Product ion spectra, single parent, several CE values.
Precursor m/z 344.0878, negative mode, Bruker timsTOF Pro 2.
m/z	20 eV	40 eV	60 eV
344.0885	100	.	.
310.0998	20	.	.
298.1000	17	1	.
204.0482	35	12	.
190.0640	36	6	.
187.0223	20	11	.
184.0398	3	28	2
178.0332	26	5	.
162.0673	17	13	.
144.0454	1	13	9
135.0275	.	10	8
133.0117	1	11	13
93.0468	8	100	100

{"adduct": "[M-H]-", "fragments": "310.0998 C17H13FN3O2-, 298.1000 C16H13FN3O2-, 204.0482 C11H10NOS-, 187.0223 C11H7OS-, 184.0398 C11H6NO2-, 178.0332 C9H8NOS-, 162.0673 C8H8N3O-, 144.0454 C9H6NO-", "formula": "C17H16FN3O2S", "smiles": "O=C(Nc1ccccn1)C1CSC(Cc2ccccc2F)C(=O)N1"}
